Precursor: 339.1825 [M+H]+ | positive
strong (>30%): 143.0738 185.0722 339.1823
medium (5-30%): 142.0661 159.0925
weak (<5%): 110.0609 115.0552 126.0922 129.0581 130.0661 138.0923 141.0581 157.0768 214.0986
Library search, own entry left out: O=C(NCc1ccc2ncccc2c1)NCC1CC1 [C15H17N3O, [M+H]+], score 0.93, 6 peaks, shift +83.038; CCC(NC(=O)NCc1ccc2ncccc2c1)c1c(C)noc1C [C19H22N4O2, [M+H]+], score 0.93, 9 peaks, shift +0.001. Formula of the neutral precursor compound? C19H22N4O2. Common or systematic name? 3-[(3,5-diethyl-1,2-oxazol-4-yl)methyl]-1-[(quinolin-6-yl)methyl]urea. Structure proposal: CCc1noc(CC)c1CNC(=O)NCc1ccc2ncccc2c1. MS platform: Bruker timsTOF Pro 2. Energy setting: 20/40/60 eV combined. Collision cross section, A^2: 175.2.
